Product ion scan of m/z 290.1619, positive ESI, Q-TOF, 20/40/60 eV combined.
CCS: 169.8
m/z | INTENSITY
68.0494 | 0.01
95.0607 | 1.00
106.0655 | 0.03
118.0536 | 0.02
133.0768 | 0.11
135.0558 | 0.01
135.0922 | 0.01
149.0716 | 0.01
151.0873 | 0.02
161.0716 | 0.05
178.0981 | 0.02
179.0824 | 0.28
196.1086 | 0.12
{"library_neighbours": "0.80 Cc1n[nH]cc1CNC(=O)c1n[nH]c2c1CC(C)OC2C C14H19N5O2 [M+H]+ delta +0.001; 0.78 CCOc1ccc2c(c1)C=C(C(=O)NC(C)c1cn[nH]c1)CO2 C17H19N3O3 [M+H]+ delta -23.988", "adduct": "[M+H]+", "formula": "C14H19N5O2", "fragments": "196.1086 C9H14N3O2+, 179.0824 C9H11N2O2+, 161.0716 C9H9N2O+, 133.0768 C8H9N2+, 95.0607 C5H7N2+", "groups": "amide, pyrazole", "smiles": "CC(NC(=O)c1c[nH]nc1C1CCOCC1)c1cn[nH]c1", "name": "3-(oxan-4-yl)-N-[1-(1H-pyrazol-4-yl)ethyl]-1H-pyrazole-4-carboxamide"}
